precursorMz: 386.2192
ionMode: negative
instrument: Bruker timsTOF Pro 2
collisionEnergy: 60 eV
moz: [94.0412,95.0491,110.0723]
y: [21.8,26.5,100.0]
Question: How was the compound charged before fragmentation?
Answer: [M+HCOO]-
Question: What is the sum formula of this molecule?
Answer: C19H27N5O
Question: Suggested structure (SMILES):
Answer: CC(C)c1nncn1CCNC(=O)C1CCCN1Cc1ccccc1
